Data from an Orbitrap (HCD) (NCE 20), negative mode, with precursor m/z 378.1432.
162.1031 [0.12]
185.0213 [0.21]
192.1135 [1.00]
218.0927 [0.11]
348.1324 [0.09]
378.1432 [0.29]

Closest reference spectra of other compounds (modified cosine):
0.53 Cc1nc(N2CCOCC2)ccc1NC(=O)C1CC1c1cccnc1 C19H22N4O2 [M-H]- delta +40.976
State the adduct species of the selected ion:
[M-H]-
Monoisotopic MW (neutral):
379.1508
Empirical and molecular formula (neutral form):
C19H20F3N3O2
Neutral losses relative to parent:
CH2O (formaldehyde) to 348.1324
Inferred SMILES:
O=C(Cc1ccc(C(F)(F)F)cc1)N1CCc2[nH]cnc2C12CCOCC2
